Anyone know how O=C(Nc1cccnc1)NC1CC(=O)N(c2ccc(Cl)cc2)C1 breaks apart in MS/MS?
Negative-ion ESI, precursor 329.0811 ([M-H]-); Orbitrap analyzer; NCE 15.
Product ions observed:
{"moz": [41.998, 93.045, 136.050, 192.021, 193.016, 329.078],
 "ab": [100, 21, 39, 41, 8, 5]}
